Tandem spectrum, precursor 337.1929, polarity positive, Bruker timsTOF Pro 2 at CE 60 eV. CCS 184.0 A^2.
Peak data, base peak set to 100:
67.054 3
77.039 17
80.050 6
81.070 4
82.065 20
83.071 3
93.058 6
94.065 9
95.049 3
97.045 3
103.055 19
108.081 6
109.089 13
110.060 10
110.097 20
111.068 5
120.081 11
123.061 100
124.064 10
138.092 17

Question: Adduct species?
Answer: [M+H]+
Question: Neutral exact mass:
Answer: 336.1849
Question: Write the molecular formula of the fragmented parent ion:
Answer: C18H26FN2O3+
Question: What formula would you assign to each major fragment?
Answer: 138.092 C8H12NO+, 123.061 C8H8F+, 110.097 C7H12N+, 110.060 C6H8NO+, 109.089 C7H11N+, 103.055 C8H7+, 82.065 C5H8N+, 77.039 C6H5+
Question: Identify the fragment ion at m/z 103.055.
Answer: C8H7+
Question: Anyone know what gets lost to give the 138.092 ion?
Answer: C10H14FNO2
Question: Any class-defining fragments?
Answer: 77.039 = phenyl
Question: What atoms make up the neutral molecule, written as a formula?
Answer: C18H25FN2O3
Question: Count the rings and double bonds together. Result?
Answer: 7
Question: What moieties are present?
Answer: ester; amide; methoxy; tertiary amine; benzene ring; piperidine; aryl fluoride
Question: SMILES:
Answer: COC(=O)C(C)N1CCC(C(=O)NCc2ccc(C)c(F)c2)CC1
